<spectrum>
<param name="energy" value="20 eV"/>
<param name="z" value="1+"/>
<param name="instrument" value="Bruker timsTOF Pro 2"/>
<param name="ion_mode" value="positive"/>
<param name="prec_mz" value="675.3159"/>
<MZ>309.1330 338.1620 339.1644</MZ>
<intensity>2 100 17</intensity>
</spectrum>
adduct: [2M+H]+
neutral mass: 337.1539
formula: C18H19N5O2
